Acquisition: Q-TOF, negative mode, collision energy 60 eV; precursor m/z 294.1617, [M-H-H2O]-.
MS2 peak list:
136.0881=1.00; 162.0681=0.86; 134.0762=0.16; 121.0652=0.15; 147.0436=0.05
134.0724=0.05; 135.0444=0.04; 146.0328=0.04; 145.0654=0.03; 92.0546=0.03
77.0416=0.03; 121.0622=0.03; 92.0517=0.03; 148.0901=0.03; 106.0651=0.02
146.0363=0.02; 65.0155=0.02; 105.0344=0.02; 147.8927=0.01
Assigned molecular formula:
C18H23N3O2
Substructure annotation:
amide, methoxy, benzene ring, imidazole
Structural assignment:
COc1ccccc1C(C)CC(=O)NC1CCc2nccn2C1
